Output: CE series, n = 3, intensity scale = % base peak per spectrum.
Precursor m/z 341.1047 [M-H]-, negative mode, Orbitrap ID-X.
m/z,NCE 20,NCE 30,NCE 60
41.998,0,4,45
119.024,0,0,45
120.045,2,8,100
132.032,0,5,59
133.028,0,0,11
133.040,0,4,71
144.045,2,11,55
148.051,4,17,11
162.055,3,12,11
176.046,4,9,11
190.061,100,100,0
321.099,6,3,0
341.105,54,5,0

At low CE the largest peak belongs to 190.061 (C9H8N3O2-); by high CE, 120.045 (C7H6NO-) is largest.
Major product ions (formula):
190.061 C9H8N3O2-; 176.046 C8H6N3O2-; 148.051 C7H6N3O-; 144.045 C9H6NO-; 133.040 C7H5N2O-; 133.028 C6H3N3O-; 132.032 C7H4N2O-; 120.045 C7H6NO-
Give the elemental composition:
C17H15FN4O3
What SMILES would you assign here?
Cc1ccc(F)c(NC(=O)Cn2cc(-c3nnc(C)o3)ccc2=O)c1
Title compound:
N-(2-FLUORO-5-METHYLPHENYL)-2-[5-(5-METHYL-1,3,4-OXADIAZOL-2-YL)-2-OXO-1,2-DIHYDROPYRIDIN-1-YL]ACETAMIDE
